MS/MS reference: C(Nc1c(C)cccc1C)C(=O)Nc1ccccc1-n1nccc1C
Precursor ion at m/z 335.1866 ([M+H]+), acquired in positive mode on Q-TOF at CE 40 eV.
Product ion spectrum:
m/z=79.054, I=2.2 C6H7+ / m/z=92.050, I=5.0 C6H6N+ / m/z=105.070, I=13.8 C8H9+ / m/z=133.077, I=35.8 C8H9N2+ / m/z=134.097, I=100.0 C9H12N+ / m/z=157.077, I=2.9 C10H9N2+ / m/z=174.103, I=35.0 C10H12N3+ / m/z=214.098, I=4.9 C12H12N3O+
CCS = 175.6
